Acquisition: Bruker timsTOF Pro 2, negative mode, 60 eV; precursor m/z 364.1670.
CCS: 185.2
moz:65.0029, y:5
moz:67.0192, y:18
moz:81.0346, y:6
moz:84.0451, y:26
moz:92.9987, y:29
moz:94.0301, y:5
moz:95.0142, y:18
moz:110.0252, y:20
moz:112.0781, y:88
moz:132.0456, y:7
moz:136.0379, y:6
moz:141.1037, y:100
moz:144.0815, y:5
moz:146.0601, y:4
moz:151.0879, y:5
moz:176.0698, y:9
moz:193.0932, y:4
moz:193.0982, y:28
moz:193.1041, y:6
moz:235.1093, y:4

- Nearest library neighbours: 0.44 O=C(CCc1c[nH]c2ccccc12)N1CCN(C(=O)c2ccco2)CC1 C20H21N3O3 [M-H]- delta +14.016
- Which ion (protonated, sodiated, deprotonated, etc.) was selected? [M-H]-
- Write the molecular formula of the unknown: C21H23N3O3
- Major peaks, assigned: 193.0982 C10H13N2O2-; 141.1037 C7H13N2O-; 112.0781 C6H10NO-; 110.0252 C5H4NO2-; 95.0142 C5H3O2-; 92.9987 C5HO2-; 84.0451 C4H6NO-; 67.0192 C4H3O-
- Best-matching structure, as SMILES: c12ccccc1[nH]cc2CCC(=O)NC1CCN(C(=O)c2ccco2)CC1
- Molecule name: N-[1-(furan-2-carbonyl)piperidin-4-yl]-3-(1H-indol-3-yl)propanamide
